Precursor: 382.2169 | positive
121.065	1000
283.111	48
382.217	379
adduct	[M+H]+
formula	C19H31N3O3S
fragments	283.111 C13H19N2O3S+; 121.065 C8H9O+
diagnostic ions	121.065 = methoxybenzyl
groups	methoxy; tertiary amine; sulfonamide; benzene ring
smiles	COc1ccc(CN2CCCN(S(=O)(=O)N3CCCCCC3)CC2)cc1
instrument	Bruker timsTOF Pro 2
collision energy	20 eV
ccs	189.1
